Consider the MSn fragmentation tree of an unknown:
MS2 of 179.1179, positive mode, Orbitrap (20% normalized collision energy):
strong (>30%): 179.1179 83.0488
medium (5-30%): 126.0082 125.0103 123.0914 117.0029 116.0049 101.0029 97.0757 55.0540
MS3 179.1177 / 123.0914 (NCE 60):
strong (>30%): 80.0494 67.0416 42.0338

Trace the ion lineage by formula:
C10H15N2O+, minus C3H4O gives C7H11N2+
adduct	[M+H-H2O]+
formula	C10H16N2O2
smiles	c1(C)cc(C)nn1C(C)C(C)C(=O)O
